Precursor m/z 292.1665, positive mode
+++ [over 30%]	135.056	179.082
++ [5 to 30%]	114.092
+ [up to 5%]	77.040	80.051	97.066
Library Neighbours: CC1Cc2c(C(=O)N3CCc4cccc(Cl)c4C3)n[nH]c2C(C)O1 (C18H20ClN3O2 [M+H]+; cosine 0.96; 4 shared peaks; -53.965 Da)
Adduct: [M+H]+
Candidate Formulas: C15H21N3O3 (+3.2 ppm), C13H23F2N3S (+3.9 ppm), C12H25N3O3S (-8.4 ppm), C15H24ClF2N (+9.2 ppm); 15 CHNOPSFCl formulas within 10 ppm
Formula: C15H21N3O3
Precursor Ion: C15H22N3O3+
Fragments: 179.082 C9H11N2O2+; 135.056 C7H7N2O+; 114.092 C6H12NO+
Smiles: CC1Cc2c(C(=O)N3CC4(CCCO4)C3)n[nH]c2C(C)O1
Name: rac-2-[(5R,7S)-5,7-dimethyl-1H,4H,5H,7H-pyrano[3,4-c]pyrazole-3-carbonyl]-5-oxa-2-azaspiro[3.4]octane
Instrument: Bruker timsTOF Pro 2
Collision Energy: 40 eV
Ccs: 170.8
